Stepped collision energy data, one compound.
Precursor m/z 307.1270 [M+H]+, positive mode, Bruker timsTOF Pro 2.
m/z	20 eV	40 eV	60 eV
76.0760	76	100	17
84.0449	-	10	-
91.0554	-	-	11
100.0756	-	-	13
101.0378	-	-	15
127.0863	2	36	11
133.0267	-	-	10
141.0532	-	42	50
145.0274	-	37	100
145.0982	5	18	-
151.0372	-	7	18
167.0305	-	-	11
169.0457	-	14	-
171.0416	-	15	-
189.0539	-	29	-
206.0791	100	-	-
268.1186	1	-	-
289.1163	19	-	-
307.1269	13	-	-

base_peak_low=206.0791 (C9H11F3NO+); base_peak_high=145.0274 (C9H5O2+)
Major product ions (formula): 289.1163 C13H16F3N2O2+, 206.0791 C9H11F3NO+, 171.0416 C9H6F3+, 169.0457 C9H7F2O+, 167.0305 C9H5F2O+, 145.0982 C6H13N2O2+, 145.0274 C9H5O2+, 133.0267 C6H4F3+
Determine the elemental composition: C13H17F3N2O3
Deduced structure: c1cc(C(F)(F)F)ccc1OCCNC(=O)NCC(C)O
